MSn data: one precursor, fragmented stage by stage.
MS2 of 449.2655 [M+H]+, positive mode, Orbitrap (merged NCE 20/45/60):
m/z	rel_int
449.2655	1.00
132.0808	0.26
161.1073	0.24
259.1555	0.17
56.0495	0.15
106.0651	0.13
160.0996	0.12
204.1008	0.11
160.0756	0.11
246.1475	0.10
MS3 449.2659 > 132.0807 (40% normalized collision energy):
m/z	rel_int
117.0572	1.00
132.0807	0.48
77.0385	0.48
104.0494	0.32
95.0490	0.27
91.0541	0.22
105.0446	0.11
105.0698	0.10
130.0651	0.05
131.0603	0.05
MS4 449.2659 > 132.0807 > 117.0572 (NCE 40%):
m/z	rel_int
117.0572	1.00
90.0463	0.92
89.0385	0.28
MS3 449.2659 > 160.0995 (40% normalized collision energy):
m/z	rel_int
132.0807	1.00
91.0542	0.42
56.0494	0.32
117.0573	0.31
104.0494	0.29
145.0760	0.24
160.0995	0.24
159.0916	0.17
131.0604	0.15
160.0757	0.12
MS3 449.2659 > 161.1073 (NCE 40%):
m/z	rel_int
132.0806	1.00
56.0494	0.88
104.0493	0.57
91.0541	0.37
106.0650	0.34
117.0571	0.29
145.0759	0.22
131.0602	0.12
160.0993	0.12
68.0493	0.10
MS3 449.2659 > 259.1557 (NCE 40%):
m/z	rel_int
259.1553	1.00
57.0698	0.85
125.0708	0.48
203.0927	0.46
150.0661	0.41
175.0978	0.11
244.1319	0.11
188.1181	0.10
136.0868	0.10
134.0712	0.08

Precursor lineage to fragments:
C25H33N6O2+ -(C16H23N5O2)-> C9H10N+ -(CH3)-> C8H7N+
C25H33N6O2+ -(C15H21N4O2)-> C10H12N2+
C25H33N6O2+ -(C15H20N4O2)-> C10H13N2+
C25H33N6O2+ -(C11H14N2O)-> C14H19N4O+
{"formula": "C25H32N6O2", "smiles": "Cc1cc(C)nc(-n2nc(C(C)(C)C)cc2OCC(=O)N2CCN(c3ccccc3)CC2)n1"}
